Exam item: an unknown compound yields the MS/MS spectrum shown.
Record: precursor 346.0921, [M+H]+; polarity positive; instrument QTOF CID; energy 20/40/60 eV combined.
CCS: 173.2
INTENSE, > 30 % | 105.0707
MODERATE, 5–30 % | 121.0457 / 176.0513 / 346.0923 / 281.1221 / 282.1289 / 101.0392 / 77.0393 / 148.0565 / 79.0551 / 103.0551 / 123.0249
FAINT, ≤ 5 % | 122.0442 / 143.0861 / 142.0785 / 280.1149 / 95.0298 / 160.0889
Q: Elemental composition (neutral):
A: C18H16FNO3S
Q: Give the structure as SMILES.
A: Cc1cccc(CS(=O)(=O)Cc2coc(-c3ccc(F)cc3)n2)c1
